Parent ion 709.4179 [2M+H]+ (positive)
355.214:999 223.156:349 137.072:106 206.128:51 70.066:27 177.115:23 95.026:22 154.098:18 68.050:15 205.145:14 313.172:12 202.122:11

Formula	C20H26N4O2
Diagnostic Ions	70.066 = pyrrolinium (proline/pyrrolidine immonium)
Name	N-[1-(3-phenylpropanoyl)pyrrolidin-3-yl]-1-(propan-2-yl)-1H-imidazole-4-carboxamide
Smiles	CC(C)n1cnc(C(=O)NC2CCN(C(=O)CCc3ccccc3)C2)c1
Instrument	Bruker timsTOF Pro 2
Collision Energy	stepped 20/40/60 eV
Ccs	261.2
